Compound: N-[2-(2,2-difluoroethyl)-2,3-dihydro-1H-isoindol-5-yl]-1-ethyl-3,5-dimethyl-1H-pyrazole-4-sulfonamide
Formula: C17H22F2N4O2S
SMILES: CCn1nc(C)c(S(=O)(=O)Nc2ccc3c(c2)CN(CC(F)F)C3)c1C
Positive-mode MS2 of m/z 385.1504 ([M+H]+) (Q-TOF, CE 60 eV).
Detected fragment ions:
strong (>30%): 91.055 197.094 109.077 187.055 124.101 95.061 198.104 106.065
